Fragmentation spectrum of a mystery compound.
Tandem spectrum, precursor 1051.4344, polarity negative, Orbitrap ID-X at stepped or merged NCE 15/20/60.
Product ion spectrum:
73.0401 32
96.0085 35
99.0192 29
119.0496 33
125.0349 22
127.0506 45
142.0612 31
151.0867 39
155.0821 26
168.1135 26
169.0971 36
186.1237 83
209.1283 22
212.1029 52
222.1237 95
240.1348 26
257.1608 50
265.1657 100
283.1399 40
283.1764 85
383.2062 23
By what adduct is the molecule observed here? [M+HCOO]-
Suggest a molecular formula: C43H66N12O12S2
Proposed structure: CCC(C)C1NC(=O)C(Cc2ccc(O)cc2)NC(=O)C(N)CSSCC(C(=O)N2CCCC2C(=O)NC(CC(C)C)C(=O)NCC(N)=O)NC(=O)C(CC(N)=O)NC(=O)C(CCC(N)=O)NC1=O
Name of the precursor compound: oxystin
What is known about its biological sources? Oxystelma esculentum
